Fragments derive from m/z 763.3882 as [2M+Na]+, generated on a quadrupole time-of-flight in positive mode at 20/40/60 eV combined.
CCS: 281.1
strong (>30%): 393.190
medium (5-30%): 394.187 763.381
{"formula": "C20H26N4O3", "precursor_ion": "C40H52N8NaO6+"}
